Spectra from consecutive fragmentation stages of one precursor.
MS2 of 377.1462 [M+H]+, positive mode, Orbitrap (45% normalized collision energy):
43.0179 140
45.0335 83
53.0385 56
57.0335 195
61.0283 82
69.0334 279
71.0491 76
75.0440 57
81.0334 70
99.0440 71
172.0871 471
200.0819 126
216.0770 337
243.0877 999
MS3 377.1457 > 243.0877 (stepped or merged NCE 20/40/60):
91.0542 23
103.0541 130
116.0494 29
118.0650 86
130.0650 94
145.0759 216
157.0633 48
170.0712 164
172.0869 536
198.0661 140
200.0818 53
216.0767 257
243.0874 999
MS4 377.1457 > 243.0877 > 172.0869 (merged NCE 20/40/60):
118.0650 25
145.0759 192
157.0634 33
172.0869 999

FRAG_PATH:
C17H21N4O6+ -(C5H10O4)-> C12H11N4O2+
1. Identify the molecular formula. C17H20N4O6
2. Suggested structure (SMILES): Cc1cc2nc3c(=O)[nH]c(=O)nc-3n(CC(O)C(O)C(O)CO)c2cc1C
3. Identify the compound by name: riboflavin
